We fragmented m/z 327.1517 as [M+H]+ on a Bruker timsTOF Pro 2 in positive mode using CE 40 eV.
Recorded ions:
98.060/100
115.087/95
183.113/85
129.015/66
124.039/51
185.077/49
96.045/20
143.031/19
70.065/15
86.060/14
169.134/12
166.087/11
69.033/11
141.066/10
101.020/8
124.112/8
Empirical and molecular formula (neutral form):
C16H20F2N2O3
Deduced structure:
CC(C)C(Oc1ccc(F)cc1F)C(=O)N1CCC(C(N)=O)C1
